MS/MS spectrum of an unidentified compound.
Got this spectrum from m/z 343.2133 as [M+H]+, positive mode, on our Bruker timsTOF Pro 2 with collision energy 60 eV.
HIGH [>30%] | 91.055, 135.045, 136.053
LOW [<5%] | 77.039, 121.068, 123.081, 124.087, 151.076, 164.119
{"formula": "C19H26N4O2", "groups": "methoxy, tertiary amine, aniline nitrogen, benzene ring, pyrrolidine", "smiles": "COc1cccc(CN2CCCC2c2ccc(N(C)C)nn2)c1OC", "name": "6-{1-[(2,3-dimethoxyphenyl)methyl]pyrrolidin-2-yl}-N,N-dimethylpyridazin-3-amine"}
